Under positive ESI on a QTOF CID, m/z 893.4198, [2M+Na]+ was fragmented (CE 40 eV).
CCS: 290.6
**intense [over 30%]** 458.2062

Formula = C25H29N3O4
Precursor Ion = C50H58N6NaO8+
Fragments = 458.2062 C25H29N3NaO4+
Rdbe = 13
